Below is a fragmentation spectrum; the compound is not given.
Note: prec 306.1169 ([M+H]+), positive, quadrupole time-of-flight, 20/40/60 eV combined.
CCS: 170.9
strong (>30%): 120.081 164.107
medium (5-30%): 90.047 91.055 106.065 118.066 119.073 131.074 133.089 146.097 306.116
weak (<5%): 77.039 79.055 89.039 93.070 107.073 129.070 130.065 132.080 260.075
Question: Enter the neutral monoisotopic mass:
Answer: 305.1086
Question: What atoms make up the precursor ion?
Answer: C16H20NO3S+
Question: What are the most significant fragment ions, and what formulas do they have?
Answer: 164.107 C10H14NO+, 146.097 C10H12N+, 120.081 C8H10N+, 119.073 C8H9N+, 91.055 C7H7+
Question: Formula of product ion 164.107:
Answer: C10H14NO+
Question: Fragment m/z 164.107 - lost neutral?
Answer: C6H6O2S
Question: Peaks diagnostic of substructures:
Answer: 91.055 = benzyl/tropylium
Question: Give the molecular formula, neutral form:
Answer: C16H19NO3S
Question: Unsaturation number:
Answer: 8
Question: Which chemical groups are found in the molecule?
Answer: alcohol, aniline nitrogen, benzene ring
Question: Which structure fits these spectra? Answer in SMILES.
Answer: O=S(=O)(Cc1cccc(NCCCO)c1)c1ccccc1
